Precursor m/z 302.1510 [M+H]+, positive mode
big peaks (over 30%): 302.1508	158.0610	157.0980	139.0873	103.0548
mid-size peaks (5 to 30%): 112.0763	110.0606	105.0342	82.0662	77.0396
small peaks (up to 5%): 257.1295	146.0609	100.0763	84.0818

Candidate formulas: C13H20FN3O4 (-0.2 ppm), C16H19N3O3 (+3.6 ppm), C11H19F4N3O2 (+7.9 ppm), C11H17F2N7O (-8.4 ppm), C16H22ClF2N (+9.4 ppm); 30 CHNOPSFCl formulas within 10 ppm
Molecular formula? C16H19N3O3
Assigned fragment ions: 158.0610 C10H8NO+; 157.0980 C7H13N2O2+; 146.0609 C9H8NO+; 139.0873 C7H11N2O+; 112.0763 C6H10NO+; 110.0606 C6H8NO+; 82.0662 C5H8N+; 77.0396 C6H5+
Functional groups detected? amide, alcohol, tertiary amine, benzene ring, piperidine
Give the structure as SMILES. NC(=O)C1(O)CCCN(Cc2ncc(-c3ccccc3)o2)C1
Instrument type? Bruker timsTOF Pro 2
Collision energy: stepped 20/40/60 eV
